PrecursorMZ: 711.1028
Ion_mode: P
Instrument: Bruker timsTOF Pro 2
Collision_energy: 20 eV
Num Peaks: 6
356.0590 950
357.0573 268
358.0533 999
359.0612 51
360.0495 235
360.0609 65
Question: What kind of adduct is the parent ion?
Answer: [2M+H]+
Question: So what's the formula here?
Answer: C15H15Cl2N3O3
